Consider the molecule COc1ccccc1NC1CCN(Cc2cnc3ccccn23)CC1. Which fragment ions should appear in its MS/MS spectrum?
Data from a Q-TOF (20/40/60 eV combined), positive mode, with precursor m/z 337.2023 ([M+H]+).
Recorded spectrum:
{"mz": [78.035, 119.061, 131.061, 144.082, 146.061, 148.076, 160.076, 161.084, 176.108, 219.150, 337.203],
 "RelativeIntensity": [3, 34, 100, 7, 7, 2, 6, 22, 40, 2, 43],
 "label": ["C5H4N+", "C7H7N2+", "C8H7N2+", "C10H10N+", "C9H8NO+", "C9H10NO+", "C10H10NO+", "", "C11H14NO+", "C13H19N2O+", "C20H25N4O+"]}
